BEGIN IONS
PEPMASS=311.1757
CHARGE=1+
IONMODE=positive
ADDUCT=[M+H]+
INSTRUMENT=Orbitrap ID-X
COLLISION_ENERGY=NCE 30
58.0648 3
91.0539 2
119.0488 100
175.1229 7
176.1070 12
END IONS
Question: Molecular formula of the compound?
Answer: C19H22N2O2
Question: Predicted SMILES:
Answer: Cc1ccccc1C(=O)NCC(C)NC(=O)c1ccccc1C
Question: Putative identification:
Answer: 2-methyl-N-{1-methyl-2-[(2-methylbenzoyl)amino]ethyl}benzamide
